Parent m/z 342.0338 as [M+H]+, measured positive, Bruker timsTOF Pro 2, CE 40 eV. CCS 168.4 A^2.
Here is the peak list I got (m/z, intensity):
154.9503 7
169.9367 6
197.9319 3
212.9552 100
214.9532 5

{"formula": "C14H16BrNO4", "smiles": "COc1cc(Br)ccc1C(=O)N1CCC(C)(C(=O)O)C1"}
